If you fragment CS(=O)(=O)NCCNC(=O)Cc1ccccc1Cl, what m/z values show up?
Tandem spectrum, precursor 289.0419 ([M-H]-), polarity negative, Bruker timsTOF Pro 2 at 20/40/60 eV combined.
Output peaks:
64.9704 (22, HO2S-), 78.9730 (38, HNO2S-), 78.9859 (40, CH3O2S-), 91.9812 (138, CH2NO2S-), 93.9966 (95, CH4NO2S-), 122.0161 (61), 125.0165 (141, C7H6Cl-), 137.0391 (999, C3H9N2O2S-), 150.9943 (29, C8H4ClO-), 163.0178 (111, C4H7N2O3S-), 289.0417 (89, C11H14ClN2O3S-)
Ion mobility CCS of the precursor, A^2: 163.5
